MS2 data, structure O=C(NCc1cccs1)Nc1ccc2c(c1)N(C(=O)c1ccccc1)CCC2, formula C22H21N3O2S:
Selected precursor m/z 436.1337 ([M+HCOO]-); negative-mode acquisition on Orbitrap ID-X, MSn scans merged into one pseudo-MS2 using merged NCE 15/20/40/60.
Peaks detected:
+++ over 30%: 251.119 [C16H15N2O-]	390.127 [C22H20N3O2S-] | ++ 5 to 30%: 223.087 [C14H11N2O-]	44.998	144.045 [C9H6NO-] | + up to 5%: 41.998 [CNO-]	223.124 [C15H15N2-]	233.108 [C16H13N2-]	249.103 [C16H13N2O-]
